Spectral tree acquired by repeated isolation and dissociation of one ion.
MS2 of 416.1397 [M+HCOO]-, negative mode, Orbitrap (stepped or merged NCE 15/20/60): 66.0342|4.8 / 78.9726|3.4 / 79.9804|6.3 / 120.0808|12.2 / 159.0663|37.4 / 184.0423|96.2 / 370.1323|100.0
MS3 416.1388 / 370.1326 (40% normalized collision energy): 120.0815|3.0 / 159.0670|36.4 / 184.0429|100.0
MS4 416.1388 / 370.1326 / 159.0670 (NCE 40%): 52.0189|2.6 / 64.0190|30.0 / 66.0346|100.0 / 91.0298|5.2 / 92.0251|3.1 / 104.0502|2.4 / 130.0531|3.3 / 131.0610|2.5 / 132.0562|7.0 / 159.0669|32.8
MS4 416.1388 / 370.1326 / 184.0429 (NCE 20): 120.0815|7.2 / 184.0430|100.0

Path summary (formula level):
C19H22N5O4S-, minus CH2O2 gives C18H20N5O2S-, minus C10H13NO2S gives C8H7N4-
C19H22N5O4S-, minus CH2O2 gives C18H20N5O2S-, minus C10H10N4 gives C8H10NO2S-
1. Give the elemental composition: C18H21N5O2S
2. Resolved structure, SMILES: Cc1ccc(C)c(S(=O)(=O)NCCNc2ccc(-n3cccc3)nn2)c1
